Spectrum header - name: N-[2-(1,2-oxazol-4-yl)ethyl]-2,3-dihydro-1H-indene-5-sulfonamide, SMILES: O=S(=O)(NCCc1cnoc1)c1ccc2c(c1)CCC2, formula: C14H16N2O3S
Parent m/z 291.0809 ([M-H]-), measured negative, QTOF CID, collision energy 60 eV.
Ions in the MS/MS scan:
(77.965 75) = NO2S- / (78.973 460) = HNO2S- / (79.981 401) = H2NO2S- / (129.058 203) / (130.066 957) / (132.082 999) / (133.066 90) / (196.044 456) = C9H10NO2S-
CCS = 164.1
